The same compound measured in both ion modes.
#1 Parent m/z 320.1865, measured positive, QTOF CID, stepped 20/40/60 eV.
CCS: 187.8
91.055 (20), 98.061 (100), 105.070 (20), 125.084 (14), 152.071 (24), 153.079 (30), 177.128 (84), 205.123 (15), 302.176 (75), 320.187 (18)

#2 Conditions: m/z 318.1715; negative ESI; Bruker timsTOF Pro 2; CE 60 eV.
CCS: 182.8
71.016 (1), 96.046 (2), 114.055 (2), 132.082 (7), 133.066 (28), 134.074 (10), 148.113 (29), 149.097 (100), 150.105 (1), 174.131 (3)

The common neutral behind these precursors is 319.1792 from 320.1865 as [M+H]+, 319.1788 from 318.1715 as [M-H]-.
{"formula": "C18H25NO4", "fragments": "from the [M+H]+ precursor, 302.176 C18H24NO3+, 177.128 C12H17O+, 153.079 C8H11NO2+, 152.071 C8H10NO2+, 98.061 C5H8NO+", "name": "(1s,3s)-3-[2-(4-tert-butylphenoxy)propanamido]cyclobutane-1-carboxylic acid", "smiles": "CC(Oc1ccc(C(C)(C)C)cc1)C(=O)NC1CC(C(=O)O)C1"}
